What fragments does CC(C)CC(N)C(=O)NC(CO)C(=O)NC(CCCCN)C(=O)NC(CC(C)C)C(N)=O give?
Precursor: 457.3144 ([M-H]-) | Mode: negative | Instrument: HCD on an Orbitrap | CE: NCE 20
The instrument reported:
High (30-100%) at m/z 427.302 [C20H39N6O4-].
Mid (5-30%) at m/z 409.292 [C20H37N6O3-] / 457.312 [C21H41N6O5-].
Low (0-5%) at m/z 439.302 [C21H39N6O4-].
